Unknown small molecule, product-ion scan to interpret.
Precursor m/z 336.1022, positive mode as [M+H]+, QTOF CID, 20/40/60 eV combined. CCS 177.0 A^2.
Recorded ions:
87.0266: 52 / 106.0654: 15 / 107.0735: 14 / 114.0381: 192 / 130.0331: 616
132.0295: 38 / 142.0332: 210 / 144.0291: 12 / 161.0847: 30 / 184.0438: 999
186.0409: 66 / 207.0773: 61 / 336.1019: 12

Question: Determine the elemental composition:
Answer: C15H17N3O4S
Question: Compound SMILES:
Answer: s1c(C)c(C)n(CCC(=O)N(C)c2cccc([N+](=O)[O-])c2)c1=O
